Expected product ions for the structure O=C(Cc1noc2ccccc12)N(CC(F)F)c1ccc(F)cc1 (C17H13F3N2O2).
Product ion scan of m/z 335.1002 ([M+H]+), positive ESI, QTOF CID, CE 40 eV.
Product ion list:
```
(77.0390, 21);
(102.0343, 9);
(104.0499, 20);
(105.0338, 7);
(111.0482, 14);
(132.0449, 100);
(133.0287, 2);
(160.0397, 8);
(176.0683, 9)
```
CCS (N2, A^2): 172.3
